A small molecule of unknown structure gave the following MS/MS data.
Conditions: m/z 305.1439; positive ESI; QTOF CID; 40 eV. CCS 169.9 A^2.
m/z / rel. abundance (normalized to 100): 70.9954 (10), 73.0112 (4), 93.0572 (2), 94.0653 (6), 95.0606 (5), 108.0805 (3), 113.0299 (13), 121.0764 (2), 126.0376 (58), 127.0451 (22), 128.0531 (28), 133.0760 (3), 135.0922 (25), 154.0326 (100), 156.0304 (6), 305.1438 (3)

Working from [M+H]+: M = 305.1439 - 1.0073 = 304.1366 Da.
32 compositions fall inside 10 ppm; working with C15H20N4OS (+2.8 ppm; RDBE 8).
Fragments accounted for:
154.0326 C7H8NOS+, loss of C8H13N3
135.0922 C8H11N2+, loss of C7H10N2OS
128.0531 C6H10NS+, loss of C9H11N3O
127.0451 C6H9NS+, loss of C9H12N3O
126.0376 C6H8NS+, loss of C9H13N3O
113.0299 C5H7NS+, loss of C10H14N3O
94.0653 C6H8N+, loss of C9H13N3OS
Fragment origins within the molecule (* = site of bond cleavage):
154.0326 *C(=O)c1sc(CC)nc1C
135.0922 *CCCC(*)c1cnn(C)c1
128.0531 *c1sc(CC)nc1C
127.0451 *c1sc(CC)nc1C
In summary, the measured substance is CCc1nc(C)c(C(=O)N2CCCC2c2cnn(C)c2)s1, of composition C15H20N4OS.
